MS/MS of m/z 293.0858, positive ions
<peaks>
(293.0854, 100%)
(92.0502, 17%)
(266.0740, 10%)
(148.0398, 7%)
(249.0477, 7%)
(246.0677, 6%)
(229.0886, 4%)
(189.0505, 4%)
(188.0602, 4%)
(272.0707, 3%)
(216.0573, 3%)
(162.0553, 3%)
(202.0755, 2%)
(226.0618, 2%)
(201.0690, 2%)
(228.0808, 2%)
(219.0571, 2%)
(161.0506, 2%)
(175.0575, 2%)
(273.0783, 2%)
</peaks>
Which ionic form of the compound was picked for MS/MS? [M+H]+
Formulas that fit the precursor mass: C13H10F2N4O2 (+4.6 ppm), C8H16F3N2O4P (-5.0 ppm), C16H9FN4O (+8.5 ppm); 45 CHNOPSFCl formulas within 10 ppm
Elemental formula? C13H10F2N4O2
Groups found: aniline nitrogen, benzene ring, pyrimidine
Report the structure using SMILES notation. Cn1c(=O)oc2cc(Nc3cc(C(F)F)ncn3)ccc21
Instrument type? Bruker timsTOF Pro 2
CE: 20/40/60 eV combined
